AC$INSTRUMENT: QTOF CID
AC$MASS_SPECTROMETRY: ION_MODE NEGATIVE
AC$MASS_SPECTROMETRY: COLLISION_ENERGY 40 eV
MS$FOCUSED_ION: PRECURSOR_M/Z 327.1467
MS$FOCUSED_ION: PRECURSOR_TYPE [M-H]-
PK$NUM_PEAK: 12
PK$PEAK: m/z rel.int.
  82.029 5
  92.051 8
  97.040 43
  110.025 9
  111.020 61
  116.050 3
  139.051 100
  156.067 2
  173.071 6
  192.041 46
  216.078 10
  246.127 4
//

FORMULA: C17H20N4O3
SMILES: CCN(C(=O)Nc1cc(C)no1)C1CCN(c2ccccc2)C1=O
NAME: 3-ethyl-1-(3-methyl-1,2-oxazol-5-yl)-3-(2-oxo-1-phenylpyrrolidin-3-yl)urea
